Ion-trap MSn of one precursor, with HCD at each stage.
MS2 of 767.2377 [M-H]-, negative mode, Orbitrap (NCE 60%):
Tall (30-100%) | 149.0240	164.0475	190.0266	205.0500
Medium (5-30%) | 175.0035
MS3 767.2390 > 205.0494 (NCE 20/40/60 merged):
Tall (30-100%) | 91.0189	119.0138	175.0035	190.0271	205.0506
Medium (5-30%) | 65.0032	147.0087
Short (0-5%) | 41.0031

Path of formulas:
C35H43O19- -(C24H34O15)-> C11H9O4-
formula	C35H44O19
class	Cinnamic acids and derivatives
np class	Shikimates and Phenylpropanoids / Lignans
name	Tenuifoliside C
smiles	COc1cc(C=CC(=O)OCC2OC(OC3(CO)OC(CO)C(O)C3OC(=O)C=Cc3cc(OC)c(OC)c(OC)c3)C(O)C(O)C2O)cc(OC)c1O
